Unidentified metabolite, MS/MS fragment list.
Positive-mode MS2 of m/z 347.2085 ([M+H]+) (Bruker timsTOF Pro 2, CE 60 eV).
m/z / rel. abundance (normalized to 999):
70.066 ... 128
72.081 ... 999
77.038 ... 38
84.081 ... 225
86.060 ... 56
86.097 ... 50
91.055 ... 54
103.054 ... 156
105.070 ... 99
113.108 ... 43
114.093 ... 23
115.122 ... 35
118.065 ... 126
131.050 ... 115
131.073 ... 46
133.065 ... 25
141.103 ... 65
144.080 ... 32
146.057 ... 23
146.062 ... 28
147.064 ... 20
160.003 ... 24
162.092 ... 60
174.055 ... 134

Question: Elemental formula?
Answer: C18H26N4O3
Question: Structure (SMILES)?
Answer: CCN1CCCN(C(=O)NCCc2cccc(C(=O)NC)c2)CC1=O
